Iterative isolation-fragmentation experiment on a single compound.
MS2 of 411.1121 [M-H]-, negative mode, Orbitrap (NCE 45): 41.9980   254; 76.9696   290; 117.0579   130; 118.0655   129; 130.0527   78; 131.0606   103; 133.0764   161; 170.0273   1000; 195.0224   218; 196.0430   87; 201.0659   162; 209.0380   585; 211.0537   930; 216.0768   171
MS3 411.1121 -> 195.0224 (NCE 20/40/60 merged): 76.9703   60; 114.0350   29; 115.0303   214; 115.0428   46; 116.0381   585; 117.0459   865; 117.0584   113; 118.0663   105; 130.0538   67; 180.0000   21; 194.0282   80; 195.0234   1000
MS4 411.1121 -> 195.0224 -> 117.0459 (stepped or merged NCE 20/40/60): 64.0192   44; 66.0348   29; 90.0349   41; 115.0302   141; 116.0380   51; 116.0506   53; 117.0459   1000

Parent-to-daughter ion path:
C20H19N4O4S- -(C12H12N2O2)-> C8H7N2O2S-
Formula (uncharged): C20H20N4O4S. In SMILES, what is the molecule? CC(=NNC(=O)c1c(-c2ccccc2)noc1C)c1ccc(NS(C)(=O)=O)cc1.
